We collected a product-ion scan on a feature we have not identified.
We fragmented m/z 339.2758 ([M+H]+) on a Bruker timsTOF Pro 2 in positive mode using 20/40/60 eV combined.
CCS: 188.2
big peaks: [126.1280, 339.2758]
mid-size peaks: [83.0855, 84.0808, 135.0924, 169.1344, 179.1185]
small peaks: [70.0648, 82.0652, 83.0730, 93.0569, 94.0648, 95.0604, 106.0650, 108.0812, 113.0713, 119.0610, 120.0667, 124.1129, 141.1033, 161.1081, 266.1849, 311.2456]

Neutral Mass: 338.2682
Precursor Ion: C18H35N4O2+
Fragments: 179.1185 C10H15N2O+, 169.1344 C9H17N2O+, 126.1280 C8H16N+
Diagnostic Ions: 84.0808 = tetrahydropyridinium (piperidine type)
Formula: C18H34N4O2
Rdbe: 4
Groups: amide; tertiary amine; piperidine; pyrrolidine
Smiles: CN1CCC(NC(=O)C(=O)N2CCC(N(CC)CC)C2)C(C)(C)C1
